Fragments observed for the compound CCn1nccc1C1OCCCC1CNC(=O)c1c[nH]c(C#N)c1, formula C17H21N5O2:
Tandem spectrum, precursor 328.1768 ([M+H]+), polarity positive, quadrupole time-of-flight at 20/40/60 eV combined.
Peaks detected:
**w (<5%)** 91.029 97.065 107.063 147.092
**m (5-30%)** 81.045 109.077 121.077 135.092 149.108
**s (>30%)** 119.024 181.134 193.134 328.177
